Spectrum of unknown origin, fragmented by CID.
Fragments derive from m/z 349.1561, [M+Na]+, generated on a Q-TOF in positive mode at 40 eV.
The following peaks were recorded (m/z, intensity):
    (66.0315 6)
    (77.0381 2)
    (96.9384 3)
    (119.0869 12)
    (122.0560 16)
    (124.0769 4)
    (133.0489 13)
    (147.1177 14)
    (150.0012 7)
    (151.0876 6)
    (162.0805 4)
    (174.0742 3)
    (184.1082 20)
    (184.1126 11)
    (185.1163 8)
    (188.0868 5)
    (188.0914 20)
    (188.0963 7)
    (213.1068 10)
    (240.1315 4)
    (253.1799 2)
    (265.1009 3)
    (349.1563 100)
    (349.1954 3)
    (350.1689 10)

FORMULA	C16H26N2O3S
SMILES	Cc1cc(C)cc(CC(C)NC(=O)CCS(=O)(=O)N(C)C)c1
